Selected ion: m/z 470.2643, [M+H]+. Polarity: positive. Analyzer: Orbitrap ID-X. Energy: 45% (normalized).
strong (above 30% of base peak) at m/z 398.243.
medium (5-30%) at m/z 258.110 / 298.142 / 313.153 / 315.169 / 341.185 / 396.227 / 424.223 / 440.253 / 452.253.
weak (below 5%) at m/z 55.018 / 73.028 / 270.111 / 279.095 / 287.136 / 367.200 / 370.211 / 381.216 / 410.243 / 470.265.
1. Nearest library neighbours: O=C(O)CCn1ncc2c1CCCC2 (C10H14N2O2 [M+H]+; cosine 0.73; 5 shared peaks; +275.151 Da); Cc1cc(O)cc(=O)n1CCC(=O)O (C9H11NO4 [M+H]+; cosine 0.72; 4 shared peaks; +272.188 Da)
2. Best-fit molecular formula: C22H31N9O3
3. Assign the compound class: Organoheterocyclic compounds > Piperidines > N-acylpiperidines
4. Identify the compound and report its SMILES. c1(C2CCN(C(=O)CCO)CC2)nc(-c2cnc(N)c(-c3nnc(C(C)(C)C)o3)n2)n(CC)n1
